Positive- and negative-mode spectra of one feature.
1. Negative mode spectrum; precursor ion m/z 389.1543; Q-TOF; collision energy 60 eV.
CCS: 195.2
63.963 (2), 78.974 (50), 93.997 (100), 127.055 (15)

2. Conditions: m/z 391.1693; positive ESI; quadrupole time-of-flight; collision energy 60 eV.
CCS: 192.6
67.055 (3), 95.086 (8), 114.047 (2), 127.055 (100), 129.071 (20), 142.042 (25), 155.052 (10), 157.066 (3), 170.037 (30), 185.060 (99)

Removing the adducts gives 390.1616 from 389.1543 as [M-H]-, 390.1620 from 391.1693 as [M+H]+.
{"formula": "C20H26N2O4S", "fragments": "from the [M+H]+ precursor, 185.060 C12H9O2+, 170.037 C11H6O2+, 142.042 C10H6O+, 129.071 C10H9+, 127.055 C10H7+", "smiles": "COc1cc2ccccc2cc1C(=O)NCC1(NS(C)(=O)=O)CCCCC1"}
